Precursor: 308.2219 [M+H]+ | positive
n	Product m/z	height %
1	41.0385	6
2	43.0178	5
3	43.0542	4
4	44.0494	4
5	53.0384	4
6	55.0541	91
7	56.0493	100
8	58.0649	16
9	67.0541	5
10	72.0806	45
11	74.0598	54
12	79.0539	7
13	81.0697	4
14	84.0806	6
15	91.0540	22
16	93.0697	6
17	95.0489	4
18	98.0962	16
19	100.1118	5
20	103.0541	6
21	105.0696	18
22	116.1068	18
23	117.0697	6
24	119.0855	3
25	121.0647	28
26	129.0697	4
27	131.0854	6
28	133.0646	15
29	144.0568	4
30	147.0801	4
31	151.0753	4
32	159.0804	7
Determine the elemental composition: C18H29NO3
Fragment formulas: 121.0647 C8H9O+; 116.1068 C6H14NO+; 105.0696 C8H9+; 91.0540 C7H7+; 74.0598 C3H8NO+; 72.0806 C4H10N+; 56.0493 C3H6N+; 55.0541 C4H7+
Q: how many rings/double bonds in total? 5
Class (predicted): Benzenoids > Phenols > Tyrosols and derivatives
Give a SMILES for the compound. CC(C)NCC(O)COc1ccc(CCOCC2CC2)cc1
Give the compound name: Levobetaxolol
Which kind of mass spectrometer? Orbitrap ID-X
Which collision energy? NCE 60
